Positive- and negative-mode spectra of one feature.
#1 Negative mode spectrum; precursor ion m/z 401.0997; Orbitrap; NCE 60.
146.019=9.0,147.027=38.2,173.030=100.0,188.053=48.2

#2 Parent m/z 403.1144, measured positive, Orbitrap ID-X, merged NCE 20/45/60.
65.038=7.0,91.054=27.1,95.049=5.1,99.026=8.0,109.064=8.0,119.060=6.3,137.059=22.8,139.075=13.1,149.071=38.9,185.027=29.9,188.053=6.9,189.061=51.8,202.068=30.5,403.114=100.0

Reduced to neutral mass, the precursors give 402.1070 from 401.0997 as [M-H]-; 402.1071 from 403.1144 as [M+H]+.
Molecular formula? C20H22N2O3S2. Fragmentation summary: from the [M+H]+ precursor, 202.068 C12H12NS+; 189.061 C11H11NS+; 185.027 C8H9O3S+; 109.064 C7H9O+; 91.054 C7H7+. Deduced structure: COc1ccc(S(=O)(=O)NCCc2sc(-c3ccccc3)nc2C)cc1C.
